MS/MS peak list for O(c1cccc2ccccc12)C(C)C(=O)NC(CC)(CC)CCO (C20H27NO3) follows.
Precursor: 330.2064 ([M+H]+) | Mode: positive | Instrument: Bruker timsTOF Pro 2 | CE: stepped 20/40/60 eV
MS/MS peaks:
strong (>30%): 171.081 [C12H11O+]
medium (5-30%): 127.055 [C10H7+] 128.063 [C10H8+] 143.086 [C11H11+] 144.057 [C10H8O+] 152.062 [C12H8+] 153.070 [C12H9+] 199.076 [C13H11O2+] 216.103 [C13H14NO2+]
weak (<5%): 97.102 [C7H13+] 115.055 [C9H7+] 116.062 [C9H8+]
